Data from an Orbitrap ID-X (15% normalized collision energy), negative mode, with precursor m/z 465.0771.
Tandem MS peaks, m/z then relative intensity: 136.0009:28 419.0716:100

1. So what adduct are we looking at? [M+HCOO]-
2. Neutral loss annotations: CH2O2 (formic acid from the adduct) to 419.0716
3. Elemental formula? C17H19F3N2O3S2
4. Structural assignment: Cc1sc(-c2cc(C(F)(F)F)on2)cc1S(=O)(=O)NCCC1=CCCCC1
5. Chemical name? N-[2-(CYCLOHEX-1-EN-1-YL)ETHYL]-2-METHYL-5-[5-(TRIFLUOROMETHYL)-1,2-OXAZOL-3-YL]THIOPHENE-3-SULFONAMIDE
